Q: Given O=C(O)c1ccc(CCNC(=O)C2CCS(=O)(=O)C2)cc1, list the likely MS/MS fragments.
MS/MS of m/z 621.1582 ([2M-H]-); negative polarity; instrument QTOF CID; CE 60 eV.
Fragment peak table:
big peaks [30-100%]: 310.0765 [C14H16NO5S-], 246.1131 [C14H16NO3-], 244.0983 [C14H14NO3-], 135.0454 [C8H7O2-], 90.9860 [C2H3O2S-] | mid-size peaks [5-30%]: 202.1234 [C13H16NO-], 200.1076 [C13H14NO-], 91.0553 [C7H7-] | small peaks [0-5%]: 218.0826 [C12H12NO3-], 218.0642 [C12H12NOS-], 190.0872 [C11H12NO2-], 174.0927 [C11H12NO-], 147.0452 [C9H7O2-], 119.0164 [C4H7O2S-], 110.0619 [C6H8NO-], 63.9635 [O2S-]
Ion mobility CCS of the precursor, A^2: 239.3
